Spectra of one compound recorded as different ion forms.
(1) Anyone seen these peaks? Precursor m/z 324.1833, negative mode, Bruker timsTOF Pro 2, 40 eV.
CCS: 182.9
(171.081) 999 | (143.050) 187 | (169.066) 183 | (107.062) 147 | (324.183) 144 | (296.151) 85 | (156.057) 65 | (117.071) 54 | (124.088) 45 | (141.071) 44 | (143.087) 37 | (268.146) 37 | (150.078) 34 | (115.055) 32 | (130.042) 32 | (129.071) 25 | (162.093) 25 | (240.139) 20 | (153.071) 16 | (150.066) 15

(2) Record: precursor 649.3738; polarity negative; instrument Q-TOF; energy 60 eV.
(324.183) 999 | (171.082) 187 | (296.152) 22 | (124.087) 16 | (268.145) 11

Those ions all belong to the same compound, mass 325.1906 from 324.1833 as [M-H]-; 325.1905 from 649.3738 as [2M-H]-.
{"formula": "C18H23N5O", "fragments": "from the [2M-H]- precursor, 324.183 C18H22N5O-, 171.082 C12H11O-", "smiles": "O=C(N1CCCC(c2nnn[nH]2)C1)C1(Cc2ccccc2)CCC1", "name": "1-(1-benzylcyclobutanecarbonyl)-3-(1H-1,2,3,4-tetrazol-5-yl)piperidine"}
